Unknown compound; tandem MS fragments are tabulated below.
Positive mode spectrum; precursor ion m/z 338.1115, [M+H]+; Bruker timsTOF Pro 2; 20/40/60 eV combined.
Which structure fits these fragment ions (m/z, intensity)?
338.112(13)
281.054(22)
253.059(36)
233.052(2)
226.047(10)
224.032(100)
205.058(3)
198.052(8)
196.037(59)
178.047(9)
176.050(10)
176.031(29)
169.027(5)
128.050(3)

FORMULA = C16H14F3N3O2
SMILES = O=C(CNC(=O)c1cnc2ccccc2c1C(F)(F)F)NC1CC1
